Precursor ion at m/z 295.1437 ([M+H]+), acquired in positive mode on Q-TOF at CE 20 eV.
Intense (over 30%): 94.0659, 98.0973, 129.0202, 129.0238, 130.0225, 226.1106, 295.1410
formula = C13H19ClN6
smiles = Cn1ncc(Cl)c1CN1CCC(Cn2ccnn2)CC1
